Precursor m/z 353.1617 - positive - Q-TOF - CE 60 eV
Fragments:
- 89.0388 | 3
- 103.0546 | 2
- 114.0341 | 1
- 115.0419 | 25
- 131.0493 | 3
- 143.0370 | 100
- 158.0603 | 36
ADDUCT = [M+H]+
FORMULA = C19H20N4O3
SMILES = COc1nc(C(=O)N2CCC(c3nc(C)no3)CC2)cc2ccccc12
